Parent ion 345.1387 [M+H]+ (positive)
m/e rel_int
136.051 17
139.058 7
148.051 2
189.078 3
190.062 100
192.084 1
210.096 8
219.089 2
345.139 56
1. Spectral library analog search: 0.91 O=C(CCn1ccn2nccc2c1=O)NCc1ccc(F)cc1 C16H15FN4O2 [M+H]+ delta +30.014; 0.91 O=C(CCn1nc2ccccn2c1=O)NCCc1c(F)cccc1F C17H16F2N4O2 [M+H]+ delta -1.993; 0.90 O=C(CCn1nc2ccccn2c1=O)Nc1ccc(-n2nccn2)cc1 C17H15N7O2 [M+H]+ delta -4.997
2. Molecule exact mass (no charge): 344.1307
3. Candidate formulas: C17H20N4O2S (+2.1 ppm), C10H23ClFN6O2P (+6.3 ppm), C19H21ClN2O2 (+6.6 ppm), C9H18F6N4O3 (+9.0 ppm); 74 CHNOPSFCl formulas within 10 ppm
4. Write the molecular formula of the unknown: C17H20N4O2S
5. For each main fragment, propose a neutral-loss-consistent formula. 210.096 C11H16NOS+, 190.062 C9H8N3O2+, 189.078 C9H9N4O+, 139.058 C8H11S+, 136.051 C6H6N3O+
6. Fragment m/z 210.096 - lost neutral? C6H5N3O
7. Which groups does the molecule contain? amide, pyridine, thiophene
8. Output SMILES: CC(C)(CNC(=O)CCn1nc2ccccn2c1=O)c1cccs1
9. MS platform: Bruker timsTOF Pro 2
10. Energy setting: 20 eV
11. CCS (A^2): 182.1
